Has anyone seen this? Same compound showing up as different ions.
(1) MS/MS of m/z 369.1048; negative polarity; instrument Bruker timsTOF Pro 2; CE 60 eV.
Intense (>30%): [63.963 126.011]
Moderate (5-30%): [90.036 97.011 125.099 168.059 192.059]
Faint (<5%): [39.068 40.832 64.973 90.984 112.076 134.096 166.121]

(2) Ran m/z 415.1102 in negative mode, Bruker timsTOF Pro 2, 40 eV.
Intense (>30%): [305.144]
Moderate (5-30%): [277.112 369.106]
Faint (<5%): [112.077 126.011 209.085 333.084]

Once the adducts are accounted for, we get 370.1121 from 369.1048 as [M-H]-, 370.1120 from 415.1102 as [M+HCOO]-.
FORMULA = C17H23ClN2O3S
FRAGMENTS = from the [M+HCOO]- precursor, 369.106 C17H22ClN2O3S-, 305.144 C17H22ClN2O-, 126.011 C6H5ClN-
SMILES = c1(Cl)ccccc1N1CCCC(NC(=O)C2CCS(=O)(=O)CC2)C1
